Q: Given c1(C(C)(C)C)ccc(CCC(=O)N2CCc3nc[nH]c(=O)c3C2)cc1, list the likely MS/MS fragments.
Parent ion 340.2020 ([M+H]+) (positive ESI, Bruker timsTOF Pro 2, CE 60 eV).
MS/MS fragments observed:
77.040; 4
78.035; 3
80.051; 61
84.082; 10
91.055; 17
94.066; 5
95.061; 8
96.046; 12
105.071; 46
107.062; 16
108.045; 100
112.077; 11
117.071; 19
119.086; 13
123.056; 82
125.072; 8
132.094; 26
133.065; 9
135.056; 4
147.118; 11
